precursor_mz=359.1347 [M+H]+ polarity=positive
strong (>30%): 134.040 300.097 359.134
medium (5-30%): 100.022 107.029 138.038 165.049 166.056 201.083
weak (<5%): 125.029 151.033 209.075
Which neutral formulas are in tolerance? C18H19FN4OS (+3.0 ppm), C7H19ClF4N8O2 (+5.2 ppm), C17H23FO5S (+6.7 ppm), C12H24FN2O7P (-8.6 ppm), C9H20ClF5N6O (-9.2 ppm); 91 CHNOPSFCl formulas within 10 ppm. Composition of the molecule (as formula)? C18H19FN4OS. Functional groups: amide; tertiary amine; nitrile; benzene ring; pyrrolidine; thiazole; aryl fluoride. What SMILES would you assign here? CC(=O)NC1(c2nc(C)cs2)CCN(Cc2ccc(C#N)cc2F)C1. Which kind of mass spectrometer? Bruker timsTOF Pro 2. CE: 20/40/60 eV combined. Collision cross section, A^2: 186.2.
